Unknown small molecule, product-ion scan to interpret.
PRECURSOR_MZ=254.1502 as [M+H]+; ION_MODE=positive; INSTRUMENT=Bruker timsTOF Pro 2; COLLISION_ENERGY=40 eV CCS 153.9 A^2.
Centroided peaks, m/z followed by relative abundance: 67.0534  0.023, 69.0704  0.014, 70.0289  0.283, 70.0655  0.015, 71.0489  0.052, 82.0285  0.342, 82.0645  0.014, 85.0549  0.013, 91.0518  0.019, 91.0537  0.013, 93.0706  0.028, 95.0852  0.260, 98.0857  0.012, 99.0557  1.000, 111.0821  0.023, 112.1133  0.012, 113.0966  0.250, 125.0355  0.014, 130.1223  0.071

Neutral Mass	253.1426
Fragments	130.1223 C7H16NO+; 113.0966 C7H13O+; 99.0557 C4H7N2O+; 95.0852 C7H11+; 82.0285 C4H4NO+; 71.0489 C4H7O+; 70.0289 C3H4NO+
Formula	C12H19N3O3
Smiles	CC(NC(=O)NCc1ccon1)C1CCCCO1
Name	1-[1-(oxan-2-yl)ethyl]-3-[(1,2-oxazol-3-yl)methyl]urea
